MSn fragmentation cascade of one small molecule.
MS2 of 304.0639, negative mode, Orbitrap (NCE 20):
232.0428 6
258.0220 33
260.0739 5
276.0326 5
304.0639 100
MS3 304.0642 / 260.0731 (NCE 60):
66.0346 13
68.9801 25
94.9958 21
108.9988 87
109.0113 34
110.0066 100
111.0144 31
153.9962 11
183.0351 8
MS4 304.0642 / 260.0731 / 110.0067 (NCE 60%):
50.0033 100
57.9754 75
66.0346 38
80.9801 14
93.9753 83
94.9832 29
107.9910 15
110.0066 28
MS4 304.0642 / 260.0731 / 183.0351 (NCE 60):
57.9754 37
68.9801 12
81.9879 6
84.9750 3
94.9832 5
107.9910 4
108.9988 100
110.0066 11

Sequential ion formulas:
C15H14NO4S-, minus CO2 gives C14H14NO2S-, minus C9H10O2 gives C5H4NS-
C15H14NO4S-, minus CO2 gives C14H14NO2S-, minus C6H5 gives C8H9NO2S-
{"adduct": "[M-H]-", "formula": "C15H15NO4S", "smiles": "c1ccc(Sc2c(O)c(C(=O)OCC)c(C)[nH]c2=O)cc1"}
